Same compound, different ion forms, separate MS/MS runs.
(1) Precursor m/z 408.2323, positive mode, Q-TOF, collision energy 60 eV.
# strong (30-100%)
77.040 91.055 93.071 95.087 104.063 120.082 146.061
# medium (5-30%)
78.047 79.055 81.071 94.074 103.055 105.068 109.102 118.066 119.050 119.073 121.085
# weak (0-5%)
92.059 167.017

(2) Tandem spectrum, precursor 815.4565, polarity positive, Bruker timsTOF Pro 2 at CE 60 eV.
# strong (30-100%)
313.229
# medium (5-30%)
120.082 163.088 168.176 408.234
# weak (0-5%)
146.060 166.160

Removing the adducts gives 407.2250 from 408.2323 as [M+H]+; 407.2246 from 815.4565 as [2M+H]+.
formula	C21H33N3O3S
fragments	from the [2M+H]+ precursor, 313.229 C20H29N2O+, 168.176 C11H22N+, 166.160 C11H20N+, 163.088 C9H11N2O+, 120.082 C8H10N+
smiles	CNS(=O)(=O)Cc1ccc(CNC(=O)NC2CCC3(CCCCC3)CC2)cc1
